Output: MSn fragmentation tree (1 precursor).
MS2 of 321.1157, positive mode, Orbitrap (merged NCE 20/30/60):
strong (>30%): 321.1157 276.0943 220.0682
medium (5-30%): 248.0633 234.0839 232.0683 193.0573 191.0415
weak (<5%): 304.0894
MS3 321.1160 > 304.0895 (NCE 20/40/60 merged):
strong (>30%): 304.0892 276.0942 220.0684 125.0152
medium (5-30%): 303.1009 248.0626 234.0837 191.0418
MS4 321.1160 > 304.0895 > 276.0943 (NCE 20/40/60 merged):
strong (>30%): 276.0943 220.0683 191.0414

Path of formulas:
C15H15F2N4O2+ -(H3N)-> C15H12F2N3O2+ -(CO)-> C14H12F2N3O+
Question: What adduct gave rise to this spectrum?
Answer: [M+H]+
Question: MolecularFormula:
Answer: C15H14F2N4O2
Question: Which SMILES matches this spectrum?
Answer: NC(=O)C1CN(c2ccc(-c3c(F)cccc3F)nn2)CCO1
